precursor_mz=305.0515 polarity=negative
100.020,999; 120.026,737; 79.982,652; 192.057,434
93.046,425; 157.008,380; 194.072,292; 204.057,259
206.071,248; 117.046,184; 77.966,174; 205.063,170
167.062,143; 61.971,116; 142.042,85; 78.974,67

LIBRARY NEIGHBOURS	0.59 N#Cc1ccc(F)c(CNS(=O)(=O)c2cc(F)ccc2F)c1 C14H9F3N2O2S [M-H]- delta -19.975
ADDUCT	[M-H]-
NEUTRAL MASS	306.0587
FORMULA	C13H11FN4O2S
FRAGMENTS	120.026 C7H3FN-; 93.046 C5H5N2-; 79.982 H2NO2S-
SMILES	N#Cc1ccc(CNc2ncccc2S(N)(=O)=O)c(F)c1
INSTRUMENT	Bruker timsTOF Pro 2
COLLISION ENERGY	40 eV
CCS	167.0
